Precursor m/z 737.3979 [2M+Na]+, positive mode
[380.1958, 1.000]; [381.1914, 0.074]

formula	C20H27N3O3
instrument	Bruker timsTOF Pro 2
collision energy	20 eV
